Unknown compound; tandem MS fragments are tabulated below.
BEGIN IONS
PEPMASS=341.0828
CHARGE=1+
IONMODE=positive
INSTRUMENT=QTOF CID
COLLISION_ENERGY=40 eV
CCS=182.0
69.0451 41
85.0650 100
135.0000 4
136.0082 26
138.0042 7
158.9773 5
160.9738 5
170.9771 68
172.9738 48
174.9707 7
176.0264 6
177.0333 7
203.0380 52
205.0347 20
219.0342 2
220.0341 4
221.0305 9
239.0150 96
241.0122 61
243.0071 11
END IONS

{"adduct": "[M+H]+", "neutral_mass": "340.0745", "fragments": "239.0150 C11H9Cl2N2+; 170.9771 C8H5Cl2+; 85.0650 C5H9O+", "formula": "C16H18Cl2N2O2", "rdbe": "8", "smiles": "CC(C)CC(=O)OC(Cn1ccnc1)c1ccc(Cl)cc1Cl", "name": "1-(2,4-dichlorophenyl)-2-(1H-imidazol-1-yl)ethyl 3-methylbutanoate"}
